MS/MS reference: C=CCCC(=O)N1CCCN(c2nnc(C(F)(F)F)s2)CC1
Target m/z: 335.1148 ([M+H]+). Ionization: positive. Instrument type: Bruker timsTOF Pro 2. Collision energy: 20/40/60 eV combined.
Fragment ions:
182.001; 0.153
196.016; 0.079
208.016; 0.022
210.032; 0.266
225.043; 0.040
236.048; 0.058
253.074; 1.000
335.116; 0.472
Collision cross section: 163.4
